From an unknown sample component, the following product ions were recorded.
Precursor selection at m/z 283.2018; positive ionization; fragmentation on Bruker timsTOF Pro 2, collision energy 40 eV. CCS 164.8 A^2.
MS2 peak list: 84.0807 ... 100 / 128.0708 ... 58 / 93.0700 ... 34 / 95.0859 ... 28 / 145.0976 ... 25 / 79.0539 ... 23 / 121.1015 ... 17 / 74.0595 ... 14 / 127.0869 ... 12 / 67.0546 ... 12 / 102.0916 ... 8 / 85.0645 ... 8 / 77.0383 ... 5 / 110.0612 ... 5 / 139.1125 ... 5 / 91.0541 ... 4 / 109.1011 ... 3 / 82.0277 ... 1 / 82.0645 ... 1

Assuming [M+H]+, what neutral mass results? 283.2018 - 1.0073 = 282.1945 Da.
Mass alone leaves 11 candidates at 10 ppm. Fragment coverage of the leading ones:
C15H26N2O3 +0.6 ppm, 92%
C8H26N8OS -1.8 ppm, 30%
C9H27N6O2P +4.3 ppm, 37%
C8H23FN8O2 +6.1 ppm, 43%
C13H23FN6 -8.1 ppm, 63%
Annotation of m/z 128.0708 as C6H10NO2+ requires C15H26N2O3; C13H23FN6 cannot supply it.
Looks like C15H26N2O3 is the answer: fragments fit, +0.6 ppm, RDBE 4.
How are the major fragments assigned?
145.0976 C6H13N2O2+, loss of C9H14O
128.0708 C6H10NO2+, loss of C9H17NO
95.0859 C7H11+, loss of C8H16N2O3
93.0700 C7H9+, loss of C8H18N2O3
84.0807 C5H10N+, loss of C10H17NO3; tetrahydropyridinium (piperidine type)
ID: C1C(O)CCCN1C(=O)NC1CCOC2(CCCC2)C1  FORMULA: C15H26N2O3
